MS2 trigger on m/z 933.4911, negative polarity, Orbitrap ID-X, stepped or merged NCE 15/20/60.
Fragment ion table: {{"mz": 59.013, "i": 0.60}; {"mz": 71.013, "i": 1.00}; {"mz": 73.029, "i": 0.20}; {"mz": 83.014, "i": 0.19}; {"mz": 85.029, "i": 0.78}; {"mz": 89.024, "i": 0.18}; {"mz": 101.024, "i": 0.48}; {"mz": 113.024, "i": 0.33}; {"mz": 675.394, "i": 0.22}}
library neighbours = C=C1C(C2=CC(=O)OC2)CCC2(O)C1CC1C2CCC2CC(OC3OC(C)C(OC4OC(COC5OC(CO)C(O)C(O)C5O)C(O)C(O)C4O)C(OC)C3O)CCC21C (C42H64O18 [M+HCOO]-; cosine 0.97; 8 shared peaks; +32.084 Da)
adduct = [M+HCOO]-
formula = C41H76O20
diagnostic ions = 113.024 = hexuronic-acid or hexose ring fragment, 59.013 = acetate or sugar cross-ring ion
class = Fatty Acyls / Fatty acyl glycosides
groups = ester, alcohol, methoxy, glycoside, long alkyl chain
smiles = COC(=O)CC(CCCCCCCCCCCC(CCCCCC(C)OC1OC(CO)C(O)C(O)C1O)OC1OC(CO)C(O)C(O)C1O)OC1OC(CO)C(O)C(O)C1O
